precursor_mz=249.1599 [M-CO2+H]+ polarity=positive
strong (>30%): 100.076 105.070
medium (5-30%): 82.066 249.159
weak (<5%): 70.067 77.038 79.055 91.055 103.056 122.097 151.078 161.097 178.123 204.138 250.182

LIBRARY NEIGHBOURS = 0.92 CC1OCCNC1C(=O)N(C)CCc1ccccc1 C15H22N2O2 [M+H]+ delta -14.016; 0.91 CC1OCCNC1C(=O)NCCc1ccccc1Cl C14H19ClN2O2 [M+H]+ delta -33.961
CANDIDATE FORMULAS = C15H20N2O4 (+0.5 ppm), C10H21ClN6O2 (+3.4 ppm), C9H21N6O3P (+4.0 ppm), C13H25FN2S2 (-6.4 ppm), C15H20F4O (-8.8 ppm); 23 CHNOPSFCl formulas within 10 ppm
FORMULA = C15H20N2O4
DIAGNOSTIC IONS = 77.038 = phenyl
SMILES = C(=O)(NCc1ccc(C(=O)O)cc1)N(C)C1CCOCC1
INSTRUMENT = Bruker timsTOF Pro 2
COLLISION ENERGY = 20/40/60 eV combined
CCS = 164.4
